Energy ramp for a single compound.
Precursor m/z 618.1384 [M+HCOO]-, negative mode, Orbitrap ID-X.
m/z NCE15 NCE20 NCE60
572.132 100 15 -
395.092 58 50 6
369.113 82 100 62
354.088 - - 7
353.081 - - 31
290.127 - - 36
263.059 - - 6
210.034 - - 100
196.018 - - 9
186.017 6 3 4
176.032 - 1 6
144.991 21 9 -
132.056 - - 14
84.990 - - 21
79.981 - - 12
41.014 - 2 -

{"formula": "C25H22F3N7O4S", "smiles": "CN(c1ccc(NC(=O)Nc2ccc(OC(F)(F)F)cc2)cc1)c1ccnc(Nc2cccc(S(N)(=O)=O)c2)n1"}
